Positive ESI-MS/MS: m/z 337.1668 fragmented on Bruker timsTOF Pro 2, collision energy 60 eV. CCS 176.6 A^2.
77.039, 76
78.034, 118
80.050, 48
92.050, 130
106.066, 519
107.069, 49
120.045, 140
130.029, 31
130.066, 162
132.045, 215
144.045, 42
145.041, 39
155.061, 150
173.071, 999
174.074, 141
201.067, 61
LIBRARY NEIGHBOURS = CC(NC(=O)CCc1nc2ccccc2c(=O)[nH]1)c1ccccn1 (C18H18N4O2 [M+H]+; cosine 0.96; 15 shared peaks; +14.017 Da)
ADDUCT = [M+H]+
CANDIDATE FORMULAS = C13H25ClF4N2O (+1.1 ppm), C19H20N4O2 (+2.7 ppm), C11H25ClN8S (-4.8 ppm), C16H30ClO3P (-7.7 ppm); 43 CHNOPSFCl formulas within 10 ppm
FORMULA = C19H20N4O2
SMILES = CC(c1ccccn1)N(C)C(=O)CCc1nc2ccccc2c(=O)[nH]1
